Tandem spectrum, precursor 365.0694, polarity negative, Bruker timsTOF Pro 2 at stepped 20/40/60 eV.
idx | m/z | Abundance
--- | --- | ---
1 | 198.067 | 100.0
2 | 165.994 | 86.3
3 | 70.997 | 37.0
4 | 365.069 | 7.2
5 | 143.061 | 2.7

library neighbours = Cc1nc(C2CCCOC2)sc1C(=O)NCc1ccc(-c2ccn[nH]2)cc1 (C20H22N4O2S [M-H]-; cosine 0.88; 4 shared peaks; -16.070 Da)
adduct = [M-H]-
formula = C16H13F3N4OS
fragments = 198.067 C11H8N3O-, 165.994 C5H3F3NS-
groups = amide, benzene ring, pyrazole, thiazole, trifluoromethyl
smiles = Cc1nc(C(F)(F)F)sc1C(=O)NCc1ccc(-c2ccn[nH]2)cc1
